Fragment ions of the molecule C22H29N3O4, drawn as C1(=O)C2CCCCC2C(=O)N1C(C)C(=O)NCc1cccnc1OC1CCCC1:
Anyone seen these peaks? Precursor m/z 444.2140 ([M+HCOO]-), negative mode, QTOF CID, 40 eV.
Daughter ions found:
[152.0716,100] C8H10NO2-
[399.2067,13]
[223.1076,10] C11H15N2O3-
[398.2051,7] C22H28N3O4-
[94.0299,5] C5H4NO-
[398.2177,5]
[370.2137,4] C21H28N3O3-
